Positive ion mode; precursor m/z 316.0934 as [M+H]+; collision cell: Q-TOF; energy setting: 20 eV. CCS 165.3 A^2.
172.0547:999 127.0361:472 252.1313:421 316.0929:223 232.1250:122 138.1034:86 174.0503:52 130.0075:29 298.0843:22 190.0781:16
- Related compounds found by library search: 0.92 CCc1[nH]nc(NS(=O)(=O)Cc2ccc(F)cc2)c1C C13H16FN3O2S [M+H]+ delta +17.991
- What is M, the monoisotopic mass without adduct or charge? 315.0853
- So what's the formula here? C13H15F2N3O2S
- Which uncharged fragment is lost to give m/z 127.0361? C6H11N3O2S
- What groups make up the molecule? sulfonamide, benzene ring, pyrazole, aryl fluoride
- Exam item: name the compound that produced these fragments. 1-(2,4-difluorophenyl)-N-[3-(propan-2-yl)-1H-pyrazol-5-yl]methanesulfonamide
- Connectivity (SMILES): CC(C)c1cc(NS(=O)(=O)Cc2ccc(F)cc2F)[nH]n1
